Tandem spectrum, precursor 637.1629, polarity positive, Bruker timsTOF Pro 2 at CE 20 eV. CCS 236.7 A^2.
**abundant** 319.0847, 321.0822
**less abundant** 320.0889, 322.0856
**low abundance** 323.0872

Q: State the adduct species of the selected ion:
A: [2M+H]+
Q: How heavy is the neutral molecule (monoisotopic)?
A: 318.0771
Q: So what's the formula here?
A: C16H15ClN2O3
Q: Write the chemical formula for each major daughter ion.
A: 319.0847 C16H16ClN2O3+
